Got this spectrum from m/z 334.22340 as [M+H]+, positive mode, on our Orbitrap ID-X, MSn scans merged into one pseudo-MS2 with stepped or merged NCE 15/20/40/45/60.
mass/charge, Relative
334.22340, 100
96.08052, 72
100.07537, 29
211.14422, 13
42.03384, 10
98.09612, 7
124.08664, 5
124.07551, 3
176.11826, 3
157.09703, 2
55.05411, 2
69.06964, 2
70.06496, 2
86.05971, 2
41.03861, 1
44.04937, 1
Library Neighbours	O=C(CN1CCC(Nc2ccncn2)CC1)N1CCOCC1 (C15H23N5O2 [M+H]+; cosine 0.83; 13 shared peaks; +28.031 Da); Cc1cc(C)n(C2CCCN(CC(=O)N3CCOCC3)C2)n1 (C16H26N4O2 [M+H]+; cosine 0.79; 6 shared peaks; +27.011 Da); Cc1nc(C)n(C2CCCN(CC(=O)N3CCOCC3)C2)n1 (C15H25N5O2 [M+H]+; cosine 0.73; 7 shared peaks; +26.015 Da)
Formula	C17H27N5O2
Groups	amide; tertiary amine; piperidine; morpholine; pyrimidine
Smiles	Cc1cc(N(C)C2CCN(CC(=O)N3CCOCC3)CC2)ncn1
Name	2-{4-[methyl(6-methylpyrimidin-4-yl)amino]piperidin-1-yl}-1-(morpholin-4-yl)ethan-1-one
